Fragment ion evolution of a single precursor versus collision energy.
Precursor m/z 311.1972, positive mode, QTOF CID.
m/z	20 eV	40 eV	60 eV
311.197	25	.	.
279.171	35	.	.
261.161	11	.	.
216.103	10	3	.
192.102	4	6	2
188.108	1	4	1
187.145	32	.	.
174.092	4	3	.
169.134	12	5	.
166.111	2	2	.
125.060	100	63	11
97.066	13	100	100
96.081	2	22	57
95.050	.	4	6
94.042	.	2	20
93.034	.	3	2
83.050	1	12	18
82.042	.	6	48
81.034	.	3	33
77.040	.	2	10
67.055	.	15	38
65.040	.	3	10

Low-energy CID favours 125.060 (C7H9O2+), whereas high-energy CID favours 97.066 (C6H9O+).
Which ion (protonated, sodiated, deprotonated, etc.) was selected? [M+H]+
Give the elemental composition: C16H26N2O4
Putative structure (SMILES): COCc1ccc(CN2CCCC(O)(CC(=O)N(C)C)C2)o1
